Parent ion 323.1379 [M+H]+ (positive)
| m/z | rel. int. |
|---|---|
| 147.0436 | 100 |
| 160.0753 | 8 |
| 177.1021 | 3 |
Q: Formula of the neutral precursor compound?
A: C19H18N2O3
Q: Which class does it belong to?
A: Organoheterocyclic compounds / Indoles and derivatives
Q: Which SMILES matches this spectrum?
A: O=C(C=Cc1ccc(O)cc1)NCCc1c[nH]c2ccc(O)cc12
Q: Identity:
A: N-(p-Coumaroyl) Serotonin
Q: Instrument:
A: Orbitrap ID-X
Q: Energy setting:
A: NCE 20%
